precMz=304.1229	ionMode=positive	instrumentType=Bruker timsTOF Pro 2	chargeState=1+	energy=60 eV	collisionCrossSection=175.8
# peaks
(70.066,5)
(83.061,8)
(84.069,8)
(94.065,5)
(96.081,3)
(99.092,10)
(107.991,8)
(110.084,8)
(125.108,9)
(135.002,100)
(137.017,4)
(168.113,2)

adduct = [M+H]+
formula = C14H17N5OS
smiles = O=C(NCC1CN2CCN1CC2)c1ncnc2ccsc12
